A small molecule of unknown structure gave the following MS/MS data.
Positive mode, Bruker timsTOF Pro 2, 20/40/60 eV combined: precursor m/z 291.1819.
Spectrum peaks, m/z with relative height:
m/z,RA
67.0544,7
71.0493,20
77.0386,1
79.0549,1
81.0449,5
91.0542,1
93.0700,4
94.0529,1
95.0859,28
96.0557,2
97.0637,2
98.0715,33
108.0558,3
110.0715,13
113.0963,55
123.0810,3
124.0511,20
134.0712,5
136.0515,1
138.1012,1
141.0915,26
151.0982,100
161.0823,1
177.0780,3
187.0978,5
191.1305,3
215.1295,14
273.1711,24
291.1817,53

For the [M+H]+ case the neutral comes to 291.1819 - 1.0073 = 290.1746 Da.
How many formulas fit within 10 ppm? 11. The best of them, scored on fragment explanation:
C8H22N10S -1.2 ppm, 87%
C15H22N4O2 +1.2 ppm, 100%
C13H27N2O3P -4.5 ppm, 99%
C14H27ClN2O2 -5.1 ppm, 95%
C8H19FN10O +6.5 ppm, 97%
Equal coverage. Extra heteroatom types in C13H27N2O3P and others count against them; C15H22N4O2 stands (+1.2 ppm, RDBE 7).
Identify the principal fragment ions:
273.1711 C15H21N4O+, loss of water (H2O)
215.1295 C12H15N4+, loss of C3H8O2
151.0982 C7H11N4+, loss of C8H12O2
141.0915 C8H13O2+, loss of C7H10N4
124.0511 C5H6N3O+, loss of C10H17NO
113.0963 C7H13O+, loss of C8H10N4O
98.0715 C4H8N3+, loss of C11H15NO2
95.0859 C7H11+, loss of C8H12N4O2
71.0493 C4H7O+, loss of C11H16N4O
Matched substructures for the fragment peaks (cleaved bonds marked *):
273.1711 *CCCC(C(=O)Nc1cc(C)n(CCC#N)n1)C(*)CC
151.0982 *Nc1cc(C)n(CCC#N)n1
141.0915 *C(=O)C1CCCOC1CC
124.0511 *C(=O)Nc1cc(C)n(*)n1
It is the C15H22N4O2 compound drawn as CCC1OCCCC1C(=O)Nc1cc(C)n(CCC#N)n1.
